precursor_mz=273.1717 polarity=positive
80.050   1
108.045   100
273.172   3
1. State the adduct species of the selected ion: [M+H]+
2. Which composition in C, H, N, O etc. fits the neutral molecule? C15H20N4O
3. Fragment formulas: 108.045 C6H6NO+
4. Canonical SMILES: Cn1cccc1C(=O)Nc1cc(C2CCCCC2)[nH]n1
5. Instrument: Bruker timsTOF Pro 2
6. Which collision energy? 20 eV
7. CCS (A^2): 166.8
